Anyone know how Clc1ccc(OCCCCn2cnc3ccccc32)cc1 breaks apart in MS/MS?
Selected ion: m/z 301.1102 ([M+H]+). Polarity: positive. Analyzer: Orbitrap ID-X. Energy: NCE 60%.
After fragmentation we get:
#m/e | relative abundance | assignment
141.0100 | 100 | C7H6ClO+
113.0150 | 76 | C6H6Cl+
173.1074 | 60 | C11H13N2+
119.0601 | 51 | C7H7N2+
139.0056 | 38 | 
118.0523 | 37 | C7H6N2+
55.0540 | 26 | C4H7+
95.0488 | 25 | C6H7O+
129.0099 | 22 | C6H6ClO+
145.0758 | 21 | C9H9N2+
105.0444 | 11 | 
77.0382 | 4 | C6H5+
105.0332 | 4 | C7H5O+
53.0383 | 4 | C4H5+
131.0601 | 3 | C8H7N2+
